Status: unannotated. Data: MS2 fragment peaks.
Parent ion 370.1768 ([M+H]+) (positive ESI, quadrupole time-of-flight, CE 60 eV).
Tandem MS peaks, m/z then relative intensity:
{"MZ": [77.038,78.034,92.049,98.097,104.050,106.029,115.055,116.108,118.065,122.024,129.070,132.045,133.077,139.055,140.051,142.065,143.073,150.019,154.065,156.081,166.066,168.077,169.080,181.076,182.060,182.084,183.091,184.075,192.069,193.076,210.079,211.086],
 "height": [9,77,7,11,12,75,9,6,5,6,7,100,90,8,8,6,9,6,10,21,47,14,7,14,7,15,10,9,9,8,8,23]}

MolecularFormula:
C20H23N3O4
Inferred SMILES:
CC1CN(Cc2ccccc2NC(=O)c2ccc(C(=O)O)nc2)CC(C)O1
